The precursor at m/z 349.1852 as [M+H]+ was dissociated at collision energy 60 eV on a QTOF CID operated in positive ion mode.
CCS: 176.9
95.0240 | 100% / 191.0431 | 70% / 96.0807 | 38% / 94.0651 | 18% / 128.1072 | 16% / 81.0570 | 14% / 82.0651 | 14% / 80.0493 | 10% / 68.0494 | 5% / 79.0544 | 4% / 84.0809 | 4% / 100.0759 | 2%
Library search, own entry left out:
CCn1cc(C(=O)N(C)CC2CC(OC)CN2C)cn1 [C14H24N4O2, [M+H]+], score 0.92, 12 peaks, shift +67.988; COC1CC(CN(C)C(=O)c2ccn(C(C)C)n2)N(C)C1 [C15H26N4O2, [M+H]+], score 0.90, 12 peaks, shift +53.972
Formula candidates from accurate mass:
C12H24F4N4O3 (-1.5 ppm), C15H23F3N4O2 (+1.8 ppm), C17H29FO4S (+2.5 ppm), C20H26ClFN2 (+3.1 ppm), C14H29N4O2PS (+8.7 ppm); 43 CHNOPSFCl formulas within 10 ppm
Anyone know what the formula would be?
C15H23F3N4O2
MS2 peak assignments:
191.0431 C7H6F3N2O+; 128.1072 C7H14NO+; 96.0807 C6H10N+; 95.0240 C4H3N2O+; 94.0651 C6H8N+; 82.0651 C5H8N+; 80.0493 C5H6N+; 68.0494 C4H6N+
2D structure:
COC1CC(CN(C)C(=O)c2cnn(CCC(F)(F)F)c2)N(C)C1
